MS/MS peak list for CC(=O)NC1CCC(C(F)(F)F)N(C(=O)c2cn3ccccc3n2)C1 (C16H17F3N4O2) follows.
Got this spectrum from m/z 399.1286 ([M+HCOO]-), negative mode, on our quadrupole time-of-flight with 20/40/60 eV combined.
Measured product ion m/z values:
117.048 2
137.084 56
146.022 3
196.099 6
222.066 3
293.106 5
353.102 13
353.114 13
353.121 100
CCS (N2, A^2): 186.7
